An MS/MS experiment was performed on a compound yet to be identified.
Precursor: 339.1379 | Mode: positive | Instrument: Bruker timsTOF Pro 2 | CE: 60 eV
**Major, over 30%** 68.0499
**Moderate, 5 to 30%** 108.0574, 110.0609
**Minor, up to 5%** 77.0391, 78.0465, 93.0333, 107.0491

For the [M+H]+ case the neutral comes to 339.1379 - 1.0073 = 338.1306 Da.
66 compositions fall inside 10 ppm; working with C16H22N2O4S (+1.8 ppm; RDBE 7).
Going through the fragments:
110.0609 C6H8NO+, loss of C10H15NO3S
108.0574 C7H8O+, loss of C9H15N2O3S
78.0465 C6H6+, loss of C10H17N2O4S
68.0499 C4H6N+, loss of C12H17NO4S
Bond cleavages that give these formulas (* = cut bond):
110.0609 *Cc1c(C)noc1C
108.0574 *c1cccc(OC)c1
78.0465 *c1cccc(*)c1
68.0499 *CCN(C)C*
The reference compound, COc1cccc(S(=O)(=O)CCN(C)Cc2c(C)noc2C)c1, has the formula C16H22N2O4S.
